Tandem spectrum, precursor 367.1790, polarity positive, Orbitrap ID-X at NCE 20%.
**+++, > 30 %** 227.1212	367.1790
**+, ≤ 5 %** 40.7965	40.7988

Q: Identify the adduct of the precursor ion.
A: [M+H]+
Q: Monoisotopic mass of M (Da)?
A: 366.1726
Q: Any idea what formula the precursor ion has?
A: C17H27N4O3S+
Q: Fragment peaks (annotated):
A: 227.1212 C11H19N2OS+
Q: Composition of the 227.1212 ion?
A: C11H19N2OS+
Q: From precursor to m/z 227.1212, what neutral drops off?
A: C6H8N2O2
Q: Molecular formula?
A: C17H26N4O3S
Q: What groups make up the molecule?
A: amide; tertiary amine; thioether; piperidine
Q: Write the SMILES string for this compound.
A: O=C(C1CCCN(Cc2nnc(C3CCOC3)o2)C1)N1CCSCC1
